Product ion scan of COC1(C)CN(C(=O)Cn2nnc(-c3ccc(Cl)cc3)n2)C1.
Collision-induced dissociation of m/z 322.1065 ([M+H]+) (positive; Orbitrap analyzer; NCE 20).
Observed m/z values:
Major (> 30 %): 45.0335 85.0647 114.0913 128.0705 142.0862 157.0971 165.0215 167.0371 194.0479 194.0975 266.1053 294.1005 | Moderate (5–30 %): 55.0542 100.0756 126.0912 234.0793
